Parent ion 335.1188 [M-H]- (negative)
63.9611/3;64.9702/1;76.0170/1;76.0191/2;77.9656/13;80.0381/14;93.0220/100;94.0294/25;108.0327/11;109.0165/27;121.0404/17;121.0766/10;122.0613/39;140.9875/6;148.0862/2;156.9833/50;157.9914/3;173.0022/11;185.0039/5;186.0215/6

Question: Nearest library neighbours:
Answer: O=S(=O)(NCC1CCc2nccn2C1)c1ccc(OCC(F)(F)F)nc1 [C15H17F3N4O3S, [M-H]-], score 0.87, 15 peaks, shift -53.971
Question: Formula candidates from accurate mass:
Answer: C15H26ClO4P (+1.0 ppm), C10H23F3N4OS2 (-1.4 ppm), C15H20N4O3S (+1.4 ppm), C8H23ClFN6O3P (+5.6 ppm); 64 CHNOPSFCl formulas within 10 ppm
Question: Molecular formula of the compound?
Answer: C15H20N4O3S
Question: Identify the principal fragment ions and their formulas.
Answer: 186.0215 C7H8NO3S-; 185.0039 C6H5N2O3S-; 173.0022 C5H5N2O3S-; 122.0613 C7H8NO-; 121.0766 C7H9N2-; 94.0294 C5H4NO-; 80.0381 C4H4N2-; 77.9656 NO2S-
Question: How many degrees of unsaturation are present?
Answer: 8
Question: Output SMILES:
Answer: CCOc1ccc(S(=O)(=O)NCC2CCc3nccn3C2)cn1
Question: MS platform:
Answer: Bruker timsTOF Pro 2
Question: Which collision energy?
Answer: 60 eV
Question: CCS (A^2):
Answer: 185.0
